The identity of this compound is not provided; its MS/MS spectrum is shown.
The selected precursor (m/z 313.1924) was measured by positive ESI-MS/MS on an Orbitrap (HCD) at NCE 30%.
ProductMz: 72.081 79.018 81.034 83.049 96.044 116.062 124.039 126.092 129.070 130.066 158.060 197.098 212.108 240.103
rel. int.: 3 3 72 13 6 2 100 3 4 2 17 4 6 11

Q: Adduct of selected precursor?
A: [M+H]+
Q: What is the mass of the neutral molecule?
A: 312.1838
Q: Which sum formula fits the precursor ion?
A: C19H25N2O2+
Q: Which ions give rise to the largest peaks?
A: 158.060 C10H8NO+; 124.039 C6H6NO2+; 81.034 C5H5O+
Q: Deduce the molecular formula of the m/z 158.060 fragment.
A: C10H8NO+
Q: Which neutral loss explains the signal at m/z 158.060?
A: C9H17NO
Q: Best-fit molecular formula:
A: C19H24N2O2
Q: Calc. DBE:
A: 9
Q: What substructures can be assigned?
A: amide, tertiary amine, benzene ring, furan
Q: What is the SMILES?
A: CCN(CC)Cc1ccc(C(=O)NC2Cc3ccccc3C2)o1
